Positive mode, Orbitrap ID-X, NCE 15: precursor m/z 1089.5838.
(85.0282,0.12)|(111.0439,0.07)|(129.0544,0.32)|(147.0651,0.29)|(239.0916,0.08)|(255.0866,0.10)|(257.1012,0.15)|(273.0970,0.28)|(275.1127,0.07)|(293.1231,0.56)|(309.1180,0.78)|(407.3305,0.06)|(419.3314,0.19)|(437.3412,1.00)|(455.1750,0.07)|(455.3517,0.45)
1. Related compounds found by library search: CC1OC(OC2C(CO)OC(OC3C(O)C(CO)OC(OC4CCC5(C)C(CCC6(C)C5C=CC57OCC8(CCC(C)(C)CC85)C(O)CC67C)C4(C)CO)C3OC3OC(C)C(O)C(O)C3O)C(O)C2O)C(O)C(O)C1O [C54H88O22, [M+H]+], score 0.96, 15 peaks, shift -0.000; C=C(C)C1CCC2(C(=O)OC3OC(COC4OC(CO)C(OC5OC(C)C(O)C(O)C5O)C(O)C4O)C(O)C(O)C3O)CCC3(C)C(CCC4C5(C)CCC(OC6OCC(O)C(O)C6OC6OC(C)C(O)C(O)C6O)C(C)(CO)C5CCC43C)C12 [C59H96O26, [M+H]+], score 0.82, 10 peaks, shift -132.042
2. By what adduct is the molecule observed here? [M+H]+
3. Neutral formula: C54H88O22
4. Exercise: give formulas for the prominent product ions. 455.1750 C18H31O13+, 147.0651 C6H11O4+, 129.0544 C6H9O3+, 111.0439 C6H7O2+, 85.0282 C4H5O2+
5. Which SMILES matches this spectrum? CC1OC(OC2C(OC3CCC4(C)C(CCC5(C)C4C=CC46OCC7(CCC(C)(C)CC74)C(OC4OC(C)C(O)C(O)C4O)CC56C)C3(C)CO)OC(CO)C(O)C2OC2OC(CO)C(O)C(O)C2O)C(O)C(O)C1O
